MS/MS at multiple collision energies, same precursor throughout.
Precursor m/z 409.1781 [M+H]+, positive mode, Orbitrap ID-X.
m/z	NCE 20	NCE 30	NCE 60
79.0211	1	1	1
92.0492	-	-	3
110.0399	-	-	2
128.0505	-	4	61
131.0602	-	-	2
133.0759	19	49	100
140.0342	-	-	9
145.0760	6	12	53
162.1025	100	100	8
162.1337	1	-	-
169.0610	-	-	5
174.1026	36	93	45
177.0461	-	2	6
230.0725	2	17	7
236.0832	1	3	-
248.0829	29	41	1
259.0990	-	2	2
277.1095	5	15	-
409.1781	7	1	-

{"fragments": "277.1095 C13H14FN4O2+; 248.0829 C12H11FN3O2+; 230.0725 C12H9FN3O+; 174.1026 C10H12N3+; 162.1025 C9H12N3+", "formula": "C21H21FN6O2", "smiles": "O=C(NCc1ncccc1F)c1coc(CCNCCc2nc3ccccc3[nH]2)n1"}
